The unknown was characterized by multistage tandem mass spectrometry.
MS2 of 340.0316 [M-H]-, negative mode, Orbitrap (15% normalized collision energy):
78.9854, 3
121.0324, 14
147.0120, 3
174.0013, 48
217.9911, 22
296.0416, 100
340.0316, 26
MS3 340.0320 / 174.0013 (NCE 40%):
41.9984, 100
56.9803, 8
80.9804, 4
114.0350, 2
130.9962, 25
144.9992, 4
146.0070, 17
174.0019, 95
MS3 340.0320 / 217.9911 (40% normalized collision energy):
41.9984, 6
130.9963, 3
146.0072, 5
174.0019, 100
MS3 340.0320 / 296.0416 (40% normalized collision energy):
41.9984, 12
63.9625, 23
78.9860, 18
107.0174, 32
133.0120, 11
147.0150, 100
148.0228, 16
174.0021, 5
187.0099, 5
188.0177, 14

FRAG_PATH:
C14H14NO5S2-, minus C5H10O4S gives C9H4NOS-
C14H14NO5S2-, minus C4H10O2S gives C10H4NO3S-
C14H14NO5S2-, minus CO2 gives C13H14NO3S2-
{"formula": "C14H15NO5S2", "smiles": "C(=O)(O)c1cc2cc(NC(=O)CS(=O)(=O)C(C)C)ccc2s1"}
